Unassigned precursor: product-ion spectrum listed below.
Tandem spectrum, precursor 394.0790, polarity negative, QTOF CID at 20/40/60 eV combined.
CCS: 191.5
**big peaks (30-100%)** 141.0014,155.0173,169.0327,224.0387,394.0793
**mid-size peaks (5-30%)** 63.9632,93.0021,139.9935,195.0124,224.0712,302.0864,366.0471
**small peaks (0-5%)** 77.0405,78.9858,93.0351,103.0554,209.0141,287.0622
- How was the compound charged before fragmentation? [M-H]-
- Best-fit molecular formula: C18H21NO5S2
- Assigned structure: CCS(=O)(=O)c1ccccc1C(=O)NC(C)c1ccc(S(C)(=O)=O)cc1
